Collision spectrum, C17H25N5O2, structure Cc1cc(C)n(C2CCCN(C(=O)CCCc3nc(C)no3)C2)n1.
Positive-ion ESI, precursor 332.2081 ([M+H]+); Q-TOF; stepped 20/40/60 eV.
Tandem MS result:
m/e | 332.209 | 153.067 | 84.081 | 125.071 | 180.150 | 97.076 | 83.025 | 69.034
relative abundance | 100 | 99 | 45 | 13 | 9 | 6 | 4 | 3
Collision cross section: 172.0
